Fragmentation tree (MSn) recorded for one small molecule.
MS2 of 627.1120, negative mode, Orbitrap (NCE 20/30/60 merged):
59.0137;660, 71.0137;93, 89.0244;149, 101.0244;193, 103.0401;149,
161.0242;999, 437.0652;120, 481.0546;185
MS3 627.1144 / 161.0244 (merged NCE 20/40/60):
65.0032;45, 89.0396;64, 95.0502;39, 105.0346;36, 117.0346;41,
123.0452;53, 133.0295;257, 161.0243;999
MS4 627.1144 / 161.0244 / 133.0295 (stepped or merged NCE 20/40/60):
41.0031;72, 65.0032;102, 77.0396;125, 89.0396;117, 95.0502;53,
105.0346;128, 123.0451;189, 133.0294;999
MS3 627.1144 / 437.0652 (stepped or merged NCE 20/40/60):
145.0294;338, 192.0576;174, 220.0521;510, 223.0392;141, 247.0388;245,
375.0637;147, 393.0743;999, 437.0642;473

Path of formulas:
C33H23O13-, minus C24H18O10 gives C9H5O3-, minus CO gives C8H5O2-
C33H23O13-, minus C7H10O6 gives C26H13O7-
1. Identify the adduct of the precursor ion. [M-H]-
2. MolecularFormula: C33H24O13
3. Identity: Edgeworoside A
4. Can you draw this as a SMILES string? CC1OC(Oc2ccc3ccc(=O)oc3c2-c2c(O)ccc3cc(Oc4ccc5ccc(=O)oc5c4)c(=O)oc23)C(O)C(O)C1O
